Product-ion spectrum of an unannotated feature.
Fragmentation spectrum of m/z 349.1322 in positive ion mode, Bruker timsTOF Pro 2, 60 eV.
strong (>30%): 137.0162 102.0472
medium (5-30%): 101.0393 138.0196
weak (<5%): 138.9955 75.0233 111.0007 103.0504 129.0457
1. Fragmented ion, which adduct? [M+H]+
2. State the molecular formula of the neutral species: C18H21ClN2O3
3. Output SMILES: Cc1nc(CN(C2CCC2)C(C)C(=O)O)oc1-c1ccc(Cl)cc1
4. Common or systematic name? 2-({[5-(4-chlorophenyl)-4-methyl-1,3-oxazol-2-yl]methyl}(cyclobutyl)amino)propanoic acid
